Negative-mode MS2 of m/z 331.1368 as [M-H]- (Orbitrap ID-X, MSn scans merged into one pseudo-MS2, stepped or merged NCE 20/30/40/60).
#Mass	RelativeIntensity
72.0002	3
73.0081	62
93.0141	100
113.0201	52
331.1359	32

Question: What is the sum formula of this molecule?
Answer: C17H18F2N4O
Question: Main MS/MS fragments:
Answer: 93.0141 C6H2F-, 73.0081 C6H-
Question: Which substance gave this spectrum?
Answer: N-[2-(AZEPAN-1-YL)PYRIMIDIN-5-YL]-2,5-DIFLUOROBENZAMIDE
Question: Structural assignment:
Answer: n1cc(NC(=O)c2cc(F)ccc2F)cnc1N1CCCCCC1
